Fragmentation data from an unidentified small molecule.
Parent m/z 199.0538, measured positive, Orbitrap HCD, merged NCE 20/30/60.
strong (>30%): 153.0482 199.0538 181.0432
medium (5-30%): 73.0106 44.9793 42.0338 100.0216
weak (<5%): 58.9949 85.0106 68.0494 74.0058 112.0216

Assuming [M+H]+, what neutral mass results? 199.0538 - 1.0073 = 198.0465 Da.
Note: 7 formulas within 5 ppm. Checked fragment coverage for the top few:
C6H4F2N6 -0.1 ppm, 5%
C8H10N2O2S +1.1 ppm, 100%
C7H12ClFO3 +3.1 ppm, 64%
C5H11FN2O3S -4.6 ppm, 35%
The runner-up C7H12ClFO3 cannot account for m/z 42.0338, which C8H10N2O2S explains as C2H4N+.
C8H10N2O2S explains the most fragment signal, so it is taken as the formula (+1.1 ppm, 5 rings plus double bonds).
MS2 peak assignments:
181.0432 C8H9N2OS+, loss of water (H2O)
153.0482 C7H9N2S+, loss of formic acid (or H2O + CO) (CH2O2)
100.0216 C4H6NS+, loss of C4H5NO2
42.0338 C2H4N+, loss of C6H7NO2S
Substructure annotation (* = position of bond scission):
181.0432 *C(=O)c1c(C)nsc1NC1CC1
153.0482 *c1c(C)nsc1NC1CC1
100.0216 *c1snc(C)c1*
The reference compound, Cc1nsc(NC2CC2)c1C(=O)O, has the formula C8H10N2O2S.
